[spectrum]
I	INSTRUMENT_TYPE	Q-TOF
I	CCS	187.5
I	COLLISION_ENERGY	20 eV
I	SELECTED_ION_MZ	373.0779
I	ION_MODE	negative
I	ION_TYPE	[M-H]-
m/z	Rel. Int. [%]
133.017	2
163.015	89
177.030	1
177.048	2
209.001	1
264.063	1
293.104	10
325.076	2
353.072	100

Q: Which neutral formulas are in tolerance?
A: C17H15FN4O3S (+0.8 ppm), C13H21Cl2F5O2 (+3.5 ppm), C16H17ClF6O (-5.4 ppm); 155 CHNOPSFCl formulas within 10 ppm
Q: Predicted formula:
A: C17H15FN4O3S
Q: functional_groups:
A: amide, nitro, thioether, benzene ring, imidazole, aryl fluoride
Q: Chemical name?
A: 2-[(1-ethyl-1H-1,3-benzodiazol-2-yl)sulfanyl]-N-(2-fluoro-5-nitrophenyl)acetamide
Q: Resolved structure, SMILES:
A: CCn1c(SCC(=O)Nc2cc([N+](=O)[O-])ccc2F)nc2ccccc21
